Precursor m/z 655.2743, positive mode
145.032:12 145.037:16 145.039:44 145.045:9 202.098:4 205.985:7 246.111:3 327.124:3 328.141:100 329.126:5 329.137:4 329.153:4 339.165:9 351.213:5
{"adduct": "[2M+H]+", "formula": "C16H17N5O3", "fragments": "328.141 C16H18N5O3+, 202.098 C11H12N3O+, 145.039 C8H5N2O+", "name": "(2R,6R)-2-methyl-6-(3-methyl-1,2,4-oxadiazol-5-yl)-4-{1H-pyrrolo[2,3-b]pyridine-2-carbonyl}morpholine", "smiles": "Cc1noc(C2CN(C(=O)c3cc4cccnc4[nH]3)CC(C)O2)n1", "instrument": "Bruker timsTOF Pro 2", "collision_energy": "stepped 20/40/60 eV"}
